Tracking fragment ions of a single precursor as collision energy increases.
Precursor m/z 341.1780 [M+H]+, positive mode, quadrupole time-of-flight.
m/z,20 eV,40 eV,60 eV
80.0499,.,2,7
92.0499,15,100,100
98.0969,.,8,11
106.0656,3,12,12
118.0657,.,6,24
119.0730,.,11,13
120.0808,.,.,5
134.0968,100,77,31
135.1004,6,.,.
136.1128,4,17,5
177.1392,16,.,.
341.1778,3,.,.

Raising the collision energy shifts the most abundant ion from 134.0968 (C9H12N+) to 92.0499 (C6H6N+).
Formula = C19H21FN4O
Smiles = CC(C)C(c1cccnc1)N(C)Cc1nc(-c2ccc(F)cc2)no1
